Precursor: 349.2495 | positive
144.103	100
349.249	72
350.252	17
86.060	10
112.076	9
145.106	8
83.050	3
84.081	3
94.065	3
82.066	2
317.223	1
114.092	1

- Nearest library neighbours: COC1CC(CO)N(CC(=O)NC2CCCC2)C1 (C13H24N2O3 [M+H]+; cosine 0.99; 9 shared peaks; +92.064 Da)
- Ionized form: [M+H]+
- Which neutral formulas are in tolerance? C17H33FN2O4 (-0.6 ppm), C13H32N8OS (+0.7 ppm), C18H37O4P (-2.1 ppm), C20H32N2O3 (+2.7 ppm), C15H33ClN6O (+5.1 ppm); 17 CHNOPSFCl formulas within 10 ppm
- Identify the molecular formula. C20H32N2O3
- Output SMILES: OCC1CC(OC)CN1CC(=O)NCCc1ccc(C(C)(C)C)cc1
- MS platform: Bruker timsTOF Pro 2
- Energy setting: 20/40/60 eV combined
- Collision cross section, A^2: 188.7
